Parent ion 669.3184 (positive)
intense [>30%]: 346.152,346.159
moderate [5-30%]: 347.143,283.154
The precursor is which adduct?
[2M+Na]+
Exact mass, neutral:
323.1634
Identify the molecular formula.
C19H21N3O2
MS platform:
Bruker timsTOF Pro 2
CE:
20 eV
CCS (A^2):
269.6
